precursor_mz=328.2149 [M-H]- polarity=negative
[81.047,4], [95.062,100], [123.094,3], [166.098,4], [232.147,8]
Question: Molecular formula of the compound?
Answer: C18H27N5O
Question: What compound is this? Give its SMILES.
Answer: Cc1cc(C)n(CC2CCCN2C(=O)c2cc(CC(C)C)n[nH]2)n1
Question: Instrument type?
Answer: Bruker timsTOF Pro 2
Question: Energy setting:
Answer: 40 eV
Question: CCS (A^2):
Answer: 189.1
